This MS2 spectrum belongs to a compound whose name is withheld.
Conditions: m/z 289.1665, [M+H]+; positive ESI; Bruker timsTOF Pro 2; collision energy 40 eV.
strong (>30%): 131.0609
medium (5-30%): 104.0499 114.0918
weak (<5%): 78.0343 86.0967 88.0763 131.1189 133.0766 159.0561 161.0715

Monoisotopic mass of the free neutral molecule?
288.1586
Formula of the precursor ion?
C15H21N4O2+
Which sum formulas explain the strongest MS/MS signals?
159.0561 C9H7N2O+, 131.1189 C6H15N2O+, 131.0609 C8H7N2+, 114.0918 C6H12NO+, 104.0499 C7H6N+
Assign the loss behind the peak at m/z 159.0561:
C6H14N2O
Identify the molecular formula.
C15H20N4O2
Please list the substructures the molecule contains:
amide, tertiary amine, pyridine, morpholine, pyrazole
Structure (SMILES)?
CN1CCOC(CNC(=O)Cc2cnn3ccccc23)C1
